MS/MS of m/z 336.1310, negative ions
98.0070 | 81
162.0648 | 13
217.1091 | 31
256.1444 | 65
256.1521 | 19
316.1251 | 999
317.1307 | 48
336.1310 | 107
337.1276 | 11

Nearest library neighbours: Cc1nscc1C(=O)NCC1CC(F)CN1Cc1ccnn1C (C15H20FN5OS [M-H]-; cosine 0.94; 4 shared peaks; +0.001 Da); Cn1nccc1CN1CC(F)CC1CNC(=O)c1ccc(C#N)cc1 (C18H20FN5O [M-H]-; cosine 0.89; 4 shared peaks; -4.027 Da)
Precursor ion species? [M-H]-
Formula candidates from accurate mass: C14H19N5O5 (-1.0 ppm), C9H19F4N5O4 (+2.8 ppm), C15H20FN5OS (+3.0 ppm), C9H23Cl2F2N7 (+6.7 ppm); 46 CHNOPSFCl formulas within 10 ppm
What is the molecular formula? C15H20FN5OS
What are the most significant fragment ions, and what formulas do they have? 316.1251 C15H18N5OS-, 217.1091 C11H13N4O-, 98.0070 C4H4NS-
Ring/double-bond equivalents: 8
What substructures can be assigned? amide; tertiary amine; pyrrolidine; imidazole
Assigned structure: Cc1nscc1C(=O)NCC1CC(F)CN1Cc1nccn1C
MS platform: Bruker timsTOF Pro 2
Collision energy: 20 eV
CCS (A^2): 189.0
